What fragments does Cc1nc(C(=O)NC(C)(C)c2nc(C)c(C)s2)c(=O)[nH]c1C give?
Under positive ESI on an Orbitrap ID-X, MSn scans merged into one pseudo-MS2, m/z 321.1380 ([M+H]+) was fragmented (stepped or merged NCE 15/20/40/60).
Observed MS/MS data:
154.068 100, 168.077 34, 87.026 23, 141.066 16,
53.039 9, 321.138 8, 44.979 6
